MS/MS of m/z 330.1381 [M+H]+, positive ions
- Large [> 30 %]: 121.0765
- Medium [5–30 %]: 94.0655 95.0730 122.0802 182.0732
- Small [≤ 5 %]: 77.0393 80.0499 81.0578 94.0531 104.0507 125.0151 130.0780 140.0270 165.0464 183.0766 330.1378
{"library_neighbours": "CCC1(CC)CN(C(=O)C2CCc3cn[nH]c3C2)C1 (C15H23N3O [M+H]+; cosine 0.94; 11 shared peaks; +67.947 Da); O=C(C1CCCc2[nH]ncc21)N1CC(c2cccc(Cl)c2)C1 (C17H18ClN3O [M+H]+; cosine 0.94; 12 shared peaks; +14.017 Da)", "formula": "C18H20ClN3O", "fragments": "182.0732 C10H13ClN+; 121.0765 C7H9N2+; 94.0655 C6H8N+", "rdbe": "10", "smiles": "O=C(NC1(Cc2cccc(Cl)c2)CC1)C1CCCc2[nH]ncc21", "instrument": "Bruker timsTOF Pro 2", "collision_energy": "40 eV"}
